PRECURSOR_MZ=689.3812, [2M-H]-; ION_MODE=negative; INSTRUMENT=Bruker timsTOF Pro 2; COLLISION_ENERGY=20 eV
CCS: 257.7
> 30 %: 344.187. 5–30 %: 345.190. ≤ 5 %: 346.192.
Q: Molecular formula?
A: C20H27NO4
